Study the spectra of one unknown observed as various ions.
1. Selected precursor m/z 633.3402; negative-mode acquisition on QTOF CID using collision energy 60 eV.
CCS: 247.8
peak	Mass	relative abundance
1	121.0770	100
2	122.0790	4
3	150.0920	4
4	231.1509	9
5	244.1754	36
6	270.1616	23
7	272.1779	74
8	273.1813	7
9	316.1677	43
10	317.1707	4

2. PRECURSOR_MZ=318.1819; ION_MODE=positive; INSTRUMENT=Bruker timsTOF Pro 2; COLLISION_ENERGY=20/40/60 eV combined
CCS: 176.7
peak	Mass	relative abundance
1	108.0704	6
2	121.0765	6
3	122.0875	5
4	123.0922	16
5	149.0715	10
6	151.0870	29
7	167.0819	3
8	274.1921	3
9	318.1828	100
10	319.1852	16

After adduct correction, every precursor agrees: 317.1737 from 633.3402 as [2M-H]-; 317.1746 from 318.1819 as [M+H]+.
Formula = C17H23N3O3
Fragments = from the [2M-H]- precursor, 316.1677 C17H22N3O3-; 272.1779 C16H22N3O-; 270.1616 C16H20N3O-; 231.1509 C14H19N2O-; 121.0770 C7H9N2-
Smiles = c1c(C)nnc(CC)c1C(=O)N1C(C(=O)O)CC2CCCCC21
